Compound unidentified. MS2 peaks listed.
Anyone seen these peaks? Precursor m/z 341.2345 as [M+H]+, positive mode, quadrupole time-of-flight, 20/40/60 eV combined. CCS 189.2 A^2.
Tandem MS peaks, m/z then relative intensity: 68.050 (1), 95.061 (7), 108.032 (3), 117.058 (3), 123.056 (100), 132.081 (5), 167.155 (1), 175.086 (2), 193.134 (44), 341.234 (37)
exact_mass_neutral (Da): 340.2263. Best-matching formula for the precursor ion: C20H29N4O+. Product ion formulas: 193.134 C11H17N2O+; 132.081 C9H10N+; 123.056 C6H7N2O+; 95.061 C5H7N2+. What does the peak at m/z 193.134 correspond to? C11H17N2O+. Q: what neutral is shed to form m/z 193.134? C9H12N2. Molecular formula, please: C20H28N4O. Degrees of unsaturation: 9. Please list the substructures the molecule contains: amide, pyridine, pyrazole. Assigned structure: CCc1c(C(=O)NCC2(c3ccccn3)CC2)cnn1C(CC)CC.
